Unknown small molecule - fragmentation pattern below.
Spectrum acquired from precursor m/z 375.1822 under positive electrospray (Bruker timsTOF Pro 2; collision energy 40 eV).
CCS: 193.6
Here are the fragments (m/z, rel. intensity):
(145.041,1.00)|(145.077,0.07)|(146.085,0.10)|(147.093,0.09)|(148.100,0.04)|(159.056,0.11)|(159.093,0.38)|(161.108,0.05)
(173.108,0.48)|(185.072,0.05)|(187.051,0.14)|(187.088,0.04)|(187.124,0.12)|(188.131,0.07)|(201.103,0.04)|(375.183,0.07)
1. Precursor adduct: [M+H]+
2. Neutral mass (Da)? 374.1743
3. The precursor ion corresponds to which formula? C22H23N4O2+
4. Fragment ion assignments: 187.124 C12H15N2+; 187.051 C10H7N2O2+; 173.108 C11H13N2+; 159.093 C10H11N2+; 159.056 C9H7N2O+; 147.093 C9H11N2+; 146.085 C9H10N2+; 145.041 C8H5N2O+
5. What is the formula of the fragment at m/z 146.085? C9H10N2+
6. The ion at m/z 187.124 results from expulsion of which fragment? C10H8N2O2
7. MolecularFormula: C22H22N4O2
8. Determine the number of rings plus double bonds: 14
9. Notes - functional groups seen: amide; aniline nitrogen; benzene ring; pyridine
10. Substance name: 4-cyclopropyl-5-methyl-1-[5-methyl-3-(pyridin-4-yl)-1,2-oxazole-4-carbonyl]-1,2,3,4-tetrahydroquinoxaline
11. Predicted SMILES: C(=O)(c1c(-c2ccncc2)noc1C)N1CCN(C2CC2)c2c(C)cccc21
